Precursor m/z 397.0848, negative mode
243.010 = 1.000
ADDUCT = [M-H]-
CANDIDATE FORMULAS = C10H24FN2O9PS (-0.9 ppm), C20H15FN2O6 (+1.7 ppm), C18H17F3N2O3S (+2.2 ppm), C14H20F2N2O7S (-9.7 ppm); 214 CHNOPSFCl formulas within 10 ppm
FORMULA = C18H17F3N2O3S
PRECURSOR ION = C18H16F3N2O3S-
FRAGMENTS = 243.010 C11H6F3OS-
SMILES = c1(C(=O)NCC2(C)CCC(=O)N2)ccc(-c2ccc(OC(F)(F)F)cc2)s1
INSTRUMENT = Bruker timsTOF Pro 2
COLLISION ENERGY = 40 eV
CCS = 197.9
